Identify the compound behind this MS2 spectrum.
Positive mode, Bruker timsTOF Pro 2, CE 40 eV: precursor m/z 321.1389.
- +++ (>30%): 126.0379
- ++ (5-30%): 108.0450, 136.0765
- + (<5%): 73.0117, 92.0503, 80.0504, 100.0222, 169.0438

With [M+H]+ as the ion type, we get M = 321.1389 - 1.0073 = 320.1316.
Formula: C15H20N4O2S, +2.9 ppm, RDBE 8 (one of 49 candidates at 10 ppm).
Interpretation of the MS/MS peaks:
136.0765 C8H10NO+, loss of C7H11N3OS
126.0379 C6H8NS+, loss of C9H13N3O2
108.0450 C6H6NO+, loss of C9H15N3OS
Rough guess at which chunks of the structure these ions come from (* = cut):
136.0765 *Cc1cccnc1OCC
126.0379 *C(C)c1nc(C)cs1
Structure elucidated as CCOc1ncccc1CNC(=O)NC(C)c1nc(C)cs1; its formula is C15H20N4O2S.
